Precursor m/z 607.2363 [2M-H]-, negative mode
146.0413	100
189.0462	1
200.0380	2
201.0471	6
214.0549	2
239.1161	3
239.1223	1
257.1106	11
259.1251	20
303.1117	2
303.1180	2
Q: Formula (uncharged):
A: C16H17FN2O3
Q: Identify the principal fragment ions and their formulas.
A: 259.1251 C15H16FN2O-; 201.0471 C11H6FN2O-; 146.0413 C9H5FN-
Q: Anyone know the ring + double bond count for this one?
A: 9
Q: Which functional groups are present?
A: carboxylic acid, amide, benzene ring, pyridine, aryl fluoride
Q: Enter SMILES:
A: CC(C)CC(NC(=O)c1ccc(F)c2ccncc12)C(=O)O
Q: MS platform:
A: Bruker timsTOF Pro 2
Q: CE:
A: 60 eV
Q: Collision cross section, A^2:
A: 242.0
